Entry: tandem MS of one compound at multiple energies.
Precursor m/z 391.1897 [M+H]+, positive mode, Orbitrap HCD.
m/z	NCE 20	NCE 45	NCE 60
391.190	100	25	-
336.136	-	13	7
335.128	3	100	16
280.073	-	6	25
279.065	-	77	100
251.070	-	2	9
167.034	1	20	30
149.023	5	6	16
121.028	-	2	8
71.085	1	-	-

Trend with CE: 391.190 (C25H27O4+) dominant early, 279.065 (C17H11O4+) dominant late.
{"fragments": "336.136 C21H20O4+, 335.128 C21H19O4+, 280.073 C17H12O4+, 279.065 C17H11O4+", "formula": "C25H26O4", "class": "Flavonoids", "smiles": "CC(C)=CCc1cc(-c2cc(=O)c3cc(CC=C(C)C)c(O)cc3o2)ccc1O", "name": "Licoflavone B", "main_family": "Fabaceae"}
